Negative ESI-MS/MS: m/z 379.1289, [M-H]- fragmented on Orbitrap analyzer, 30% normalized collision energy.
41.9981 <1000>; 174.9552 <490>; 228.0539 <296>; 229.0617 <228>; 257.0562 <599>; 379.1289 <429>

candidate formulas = C11H26FN2O9P (+0.5 ppm), C21H20N2O5 (-2.7 ppm), C12H27F2N2O5PS (+4.1 ppm), C14H20N8O3S (-4.6 ppm); 65 CHNOPSFCl formulas within 5 ppm
formula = C21H20N2O5
rdbe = 13
smiles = c1cccc(CCOC(=O)C2=C(C)NC(=O)NC2c2ccc3c(c2)OCO3)c1
name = 2-phenylethyl 4-(1,3-benzodioxol-5-yl)-6-methyl-2-oxo-1,2,3,4-tetrahydropyrimidine-5-carboxylate
